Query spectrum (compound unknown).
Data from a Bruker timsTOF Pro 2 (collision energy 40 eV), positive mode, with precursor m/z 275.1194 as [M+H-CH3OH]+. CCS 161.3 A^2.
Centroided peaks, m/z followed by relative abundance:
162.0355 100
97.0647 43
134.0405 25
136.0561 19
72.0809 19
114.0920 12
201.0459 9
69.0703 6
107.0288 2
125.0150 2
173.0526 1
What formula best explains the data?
C16H19FN2O3
Groups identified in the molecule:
ester, amide, methoxy, benzene ring, indole, aryl fluoride
Canonical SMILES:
CCC(C)(CC(=O)OC)NC(=O)c1c[nH]c2cc(F)ccc12
